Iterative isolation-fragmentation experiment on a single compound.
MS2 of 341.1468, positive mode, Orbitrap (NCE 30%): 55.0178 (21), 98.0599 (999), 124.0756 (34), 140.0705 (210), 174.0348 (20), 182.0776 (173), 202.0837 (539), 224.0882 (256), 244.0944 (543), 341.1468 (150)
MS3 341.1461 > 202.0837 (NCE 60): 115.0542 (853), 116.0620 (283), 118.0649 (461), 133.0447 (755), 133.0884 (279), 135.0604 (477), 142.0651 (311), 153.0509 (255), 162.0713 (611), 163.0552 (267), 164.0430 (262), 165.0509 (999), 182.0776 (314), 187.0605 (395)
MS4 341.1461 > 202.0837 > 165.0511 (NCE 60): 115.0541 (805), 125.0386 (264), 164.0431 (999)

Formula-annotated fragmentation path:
C17H20F3N2O2+ -(C7H9NO2)-> C10H11F3N+ -(FH4N)-> C10H7F2+
ADDUCT	[M+H]+
FORMULA	C17H19F3N2O2
SMILES	O=C1CCCC(CC(=O)N2CCc3cccc(C(F)(F)F)c3C2)N1
